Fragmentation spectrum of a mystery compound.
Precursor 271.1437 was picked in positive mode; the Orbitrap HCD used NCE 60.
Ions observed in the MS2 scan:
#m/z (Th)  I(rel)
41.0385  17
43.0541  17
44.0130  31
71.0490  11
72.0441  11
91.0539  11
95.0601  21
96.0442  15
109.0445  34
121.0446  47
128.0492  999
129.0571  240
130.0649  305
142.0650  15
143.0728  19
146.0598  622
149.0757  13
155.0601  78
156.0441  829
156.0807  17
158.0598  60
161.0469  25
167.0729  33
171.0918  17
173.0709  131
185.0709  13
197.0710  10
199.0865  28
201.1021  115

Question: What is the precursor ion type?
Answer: [M+H]+
Question: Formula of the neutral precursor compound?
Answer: C16H18N2O2
Question: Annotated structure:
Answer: CCN(C(=O)c1ccc2cccnc2c1)C1CCOC1
